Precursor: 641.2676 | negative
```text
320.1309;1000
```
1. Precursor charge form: [2M-H]-
2. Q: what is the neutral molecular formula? C17H20FNO4
3. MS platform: Bruker timsTOF Pro 2
4. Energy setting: 20 eV
5. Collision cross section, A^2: 251.9
